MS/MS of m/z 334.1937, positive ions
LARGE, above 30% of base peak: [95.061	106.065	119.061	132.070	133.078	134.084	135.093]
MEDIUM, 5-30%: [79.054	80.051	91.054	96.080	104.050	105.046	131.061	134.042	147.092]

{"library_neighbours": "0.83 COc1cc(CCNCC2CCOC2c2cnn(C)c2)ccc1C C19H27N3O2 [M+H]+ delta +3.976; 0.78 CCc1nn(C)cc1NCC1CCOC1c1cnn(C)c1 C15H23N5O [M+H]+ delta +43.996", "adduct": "[M+H]+", "candidate_formulas": "C11H24FN9S (+1.4 ppm), C18H24FN3O2 (+3.5 ppm), C16H32NO2PS (-8.1 ppm); 27 CHNOPSFCl formulas within 10 ppm", "formula": "C18H24FN3O2", "diagnostic_ions": "91.054 = benzyl/tropylium", "smiles": "COc1ccc(CCNCC2CCOC2c2cnn(C)c2)cc1F", "name": "[2-(3-fluoro-4-methoxyphenyl)ethyl]({[(2S,3R)-2-(1-methyl-1H-pyrazol-4-yl)oxolan-3-yl]methyl})amine", "instrument": "Bruker timsTOF Pro 2", "collision_energy": "60 eV", "ccs": "254.4"}
